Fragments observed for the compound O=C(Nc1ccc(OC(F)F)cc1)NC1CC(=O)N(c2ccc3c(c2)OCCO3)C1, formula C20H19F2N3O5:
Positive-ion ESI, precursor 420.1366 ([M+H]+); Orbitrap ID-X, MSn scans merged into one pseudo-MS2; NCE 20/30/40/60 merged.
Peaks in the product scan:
<peaks>
80.0256 | 2
91.0541 | 2
104.0494 | 4
106.0650 | 6
107.0126 | 5
118.0650 | 4
119.0365 | 2
120.0443 | 5
134.0599 | 10
136.0518 | 13
146.0599 | 4
150.0548 | 10
162.0549 | 11
163.0501 | 3
175.0628 | 3
176.0706 | 5
188.0705 | 2
190.0861 | 16
218.0812 | 100
420.1356 | 7
</peaks>
